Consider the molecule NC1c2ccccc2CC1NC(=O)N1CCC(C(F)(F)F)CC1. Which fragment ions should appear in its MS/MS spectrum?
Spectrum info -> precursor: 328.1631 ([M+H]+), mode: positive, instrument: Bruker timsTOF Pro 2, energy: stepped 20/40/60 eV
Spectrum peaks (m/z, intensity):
**Tall** 180.0639	311.1374
**Medium** 97.0452	117.0516	118.0470	137.0579	138.0533
**Short** 77.0201
CCS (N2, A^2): 178.6
